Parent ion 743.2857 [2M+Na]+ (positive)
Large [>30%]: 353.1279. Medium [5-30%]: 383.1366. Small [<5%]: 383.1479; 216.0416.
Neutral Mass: 360.1485
Formula: C19H21FN2O4
Instrument: Bruker timsTOF Pro 2
Collision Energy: 60 eV
Ccs: 247.6
